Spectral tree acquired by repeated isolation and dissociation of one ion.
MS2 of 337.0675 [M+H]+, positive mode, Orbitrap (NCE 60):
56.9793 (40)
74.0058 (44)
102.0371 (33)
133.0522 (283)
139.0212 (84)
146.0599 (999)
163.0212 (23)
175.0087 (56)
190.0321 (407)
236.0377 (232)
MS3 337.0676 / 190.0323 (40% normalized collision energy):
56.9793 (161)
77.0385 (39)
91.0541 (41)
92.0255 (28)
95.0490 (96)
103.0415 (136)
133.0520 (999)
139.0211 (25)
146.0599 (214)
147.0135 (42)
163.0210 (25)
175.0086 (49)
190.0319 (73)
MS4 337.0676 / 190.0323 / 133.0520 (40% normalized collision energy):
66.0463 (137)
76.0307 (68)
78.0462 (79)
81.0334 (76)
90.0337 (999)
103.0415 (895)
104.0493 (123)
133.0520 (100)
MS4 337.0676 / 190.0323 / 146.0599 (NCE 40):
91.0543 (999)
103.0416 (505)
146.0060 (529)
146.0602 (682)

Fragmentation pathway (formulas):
C15H17N2O3S2+, minus C5H9NO2S gives C10H8NOS+, minus CS gives C9H8NO+
Elemental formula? C15H16N2O3S2
Compound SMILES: COc1ccc(-c2nc(C(=O)N3CC[S+]([O-])CC3)cs2)cc1
